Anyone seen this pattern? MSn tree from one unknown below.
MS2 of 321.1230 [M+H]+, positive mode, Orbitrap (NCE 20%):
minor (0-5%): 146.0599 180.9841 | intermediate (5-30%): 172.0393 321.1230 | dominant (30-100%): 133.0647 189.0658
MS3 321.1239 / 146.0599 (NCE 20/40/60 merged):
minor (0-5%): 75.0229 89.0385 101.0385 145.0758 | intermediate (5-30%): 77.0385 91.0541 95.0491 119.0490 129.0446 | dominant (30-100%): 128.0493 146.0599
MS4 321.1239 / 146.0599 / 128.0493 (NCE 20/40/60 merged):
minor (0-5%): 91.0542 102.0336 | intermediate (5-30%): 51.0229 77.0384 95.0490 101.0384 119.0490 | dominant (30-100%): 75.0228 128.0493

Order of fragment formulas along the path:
C19H17N2O3+, minus C10H9NO2 gives C9H8NO+, minus H2O gives C9H6N+
- Which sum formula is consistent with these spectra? C19H16N2O3
- Translate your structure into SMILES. CC1Oc2ccccc2C1NC(=O)c1c[nH]c(=O)c2ccccc12
